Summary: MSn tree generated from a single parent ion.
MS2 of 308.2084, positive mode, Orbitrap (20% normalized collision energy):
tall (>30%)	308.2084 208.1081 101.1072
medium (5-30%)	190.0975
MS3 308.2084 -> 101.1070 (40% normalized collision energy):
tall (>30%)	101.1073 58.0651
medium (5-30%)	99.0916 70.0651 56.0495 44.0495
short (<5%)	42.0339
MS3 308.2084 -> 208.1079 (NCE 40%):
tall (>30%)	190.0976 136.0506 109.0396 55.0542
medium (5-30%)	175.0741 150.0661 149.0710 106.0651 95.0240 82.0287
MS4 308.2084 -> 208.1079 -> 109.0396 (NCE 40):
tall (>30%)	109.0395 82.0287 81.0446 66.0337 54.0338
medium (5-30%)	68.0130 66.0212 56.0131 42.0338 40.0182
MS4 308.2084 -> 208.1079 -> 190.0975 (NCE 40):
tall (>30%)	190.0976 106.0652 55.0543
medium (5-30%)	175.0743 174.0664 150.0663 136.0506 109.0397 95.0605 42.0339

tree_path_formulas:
C15H26N5O2+ -(C10H13N3O2)-> C5H13N2+
C15H26N5O2+ -(C5H12N2)-> C10H14N3O2+ -(C5H9NO)-> C5H5N2O+
C15H26N5O2+ -(C5H12N2)-> C10H14N3O2+ -(H2O)-> C10H12N3O+
ADDUCT	[M+H]+
FORMULA	C15H25N5O2
SMILES	COc1nccc(C(=O)NCC(C)(C)N2CCN(C)CC2)n1
